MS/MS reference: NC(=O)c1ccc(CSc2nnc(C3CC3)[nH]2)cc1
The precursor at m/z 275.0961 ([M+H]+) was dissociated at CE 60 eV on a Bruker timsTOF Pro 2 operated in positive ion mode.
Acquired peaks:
Masse 77.0386, Int. 28 (C6H5+)
Masse 79.0542, Int. 17 (C6H7+)
Masse 80.0496, Int. 2
Masse 89.0384, Int. 6 (C7H5+)
Masse 90.0467, Int. 6 (C7H6+)
Masse 106.0655, Int. 100 (C7H8N+)
Masse 107.0496, Int. 2 (C7H7O+)
Masse 121.0112, Int. 6 (C7H5S+)
